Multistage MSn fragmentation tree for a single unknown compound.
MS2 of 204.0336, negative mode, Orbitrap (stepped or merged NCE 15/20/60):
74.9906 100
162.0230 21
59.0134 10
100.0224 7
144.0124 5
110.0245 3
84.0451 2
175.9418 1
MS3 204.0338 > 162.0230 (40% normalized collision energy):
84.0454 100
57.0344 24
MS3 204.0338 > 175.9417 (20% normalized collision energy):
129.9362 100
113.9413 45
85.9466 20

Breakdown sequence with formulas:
C7H10NO4S- -(C2H2O)-> C5H8NO3S-
{"adduct": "[M-H]-", "formula": "C7H11NO4S", "name": "Dacisteine", "smiles": "CC(=O)NC(CSC(C)=O)C(=O)O"}
